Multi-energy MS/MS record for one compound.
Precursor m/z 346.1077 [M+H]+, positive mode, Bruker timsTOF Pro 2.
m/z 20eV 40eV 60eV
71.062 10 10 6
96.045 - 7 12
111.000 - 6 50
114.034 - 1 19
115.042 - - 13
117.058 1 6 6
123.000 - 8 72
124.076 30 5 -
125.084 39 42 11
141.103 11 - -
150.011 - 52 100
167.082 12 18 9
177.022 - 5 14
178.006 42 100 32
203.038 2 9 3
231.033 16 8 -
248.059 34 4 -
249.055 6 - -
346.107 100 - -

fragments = 167.082 C8H11N2O2+, 141.103 C7H13N2O+, 124.076 C7H10NO+, 111.000 C6H4Cl+, 96.045 C5H6NO+
formula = C16H16ClN5O2
smiles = C(NC(=O)c1cn(-c2ccccc2Cl)nn1)c1cnc(CCC)o1
